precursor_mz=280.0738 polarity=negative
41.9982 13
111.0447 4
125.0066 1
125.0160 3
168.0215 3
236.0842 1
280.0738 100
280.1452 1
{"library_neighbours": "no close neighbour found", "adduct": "[M-H]-", "formula": "C14H16ClNO3", "diagnostic_ions": "41.9982 = cyanate", "smiles": "Cc1ccc(C(=O)NC2CCC(C(=O)O)C2)cc1Cl", "instrument": "Orbitrap ID-X, MSn scans merged into one pseudo-MS2", "collision_energy": "NCE 20/40/45/60 merged"}
